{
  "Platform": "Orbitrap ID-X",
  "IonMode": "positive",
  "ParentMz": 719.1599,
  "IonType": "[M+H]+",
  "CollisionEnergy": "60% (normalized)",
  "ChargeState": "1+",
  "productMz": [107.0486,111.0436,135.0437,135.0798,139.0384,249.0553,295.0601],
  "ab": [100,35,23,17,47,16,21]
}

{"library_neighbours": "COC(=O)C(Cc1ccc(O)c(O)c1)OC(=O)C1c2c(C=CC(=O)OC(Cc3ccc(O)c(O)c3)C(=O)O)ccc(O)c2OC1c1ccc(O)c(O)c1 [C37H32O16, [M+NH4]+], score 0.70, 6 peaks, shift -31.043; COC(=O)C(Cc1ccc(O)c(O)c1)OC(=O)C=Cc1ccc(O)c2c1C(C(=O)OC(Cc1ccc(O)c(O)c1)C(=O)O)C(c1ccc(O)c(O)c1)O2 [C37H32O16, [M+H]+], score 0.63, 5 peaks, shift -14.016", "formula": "C36H30O16", "fragments": "139.0384 C7H7O3+, 111.0436 C6H7O2+, 107.0486 C7H7O+", "name": "Salvianolic acid B", "smiles": "O=C(C=Cc1ccc(O)c2c1C(C(=O)OC(Cc1ccc(O)c(O)c1)C(=O)O)C(c1ccc(O)c(O)c1)O2)OC(Cc1ccc(O)c(O)c1)C(=O)O", "main_family": "Lamiaceae"}
